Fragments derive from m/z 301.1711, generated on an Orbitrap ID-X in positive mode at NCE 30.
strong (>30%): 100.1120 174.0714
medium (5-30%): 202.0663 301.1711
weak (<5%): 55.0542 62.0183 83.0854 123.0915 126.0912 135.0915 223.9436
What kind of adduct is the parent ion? [M+H]+. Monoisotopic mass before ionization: 300.1638. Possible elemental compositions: C18H21FN2O (+0.1 ppm), C10H23ClF2N6 (-0.9 ppm), C20H25Cl (-2.2 ppm), C10H25FN4O3S (+2.3 ppm), C21H20N2 (+3.9 ppm); 9 CHNOPSFCl formulas within 5 ppm. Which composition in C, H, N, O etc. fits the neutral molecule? C18H21FN2O. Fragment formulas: 202.0663 C12H9FNO+; 174.0714 C11H9FN+; 126.0912 C7H12NO+; 100.1120 C6H14N+. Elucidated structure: CC1CCCN(C(=O)Cc2cccn2-c2ccc(F)cc2)C1. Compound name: 2-[1-(4-FLUOROPHENYL)-1H-PYRROL-2-YL]-1-(3-METHYLPIPERIDIN-1-YL)ETHAN-1-ONE.
